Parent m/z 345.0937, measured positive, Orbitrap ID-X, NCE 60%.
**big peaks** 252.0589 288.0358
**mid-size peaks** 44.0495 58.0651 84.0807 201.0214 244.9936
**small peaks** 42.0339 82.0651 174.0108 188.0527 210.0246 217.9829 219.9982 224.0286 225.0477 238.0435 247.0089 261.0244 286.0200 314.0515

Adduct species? [M+H]+. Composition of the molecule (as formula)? C17H17ClN4S. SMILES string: CN1CCN(c2ncnc3scc(-c4ccccc4Cl)c23)CC1. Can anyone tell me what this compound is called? 5-(2-chlorophenyl)-4-(4-methylpiperazin-1-yl)thieno[2,3-d]pyrimidine.
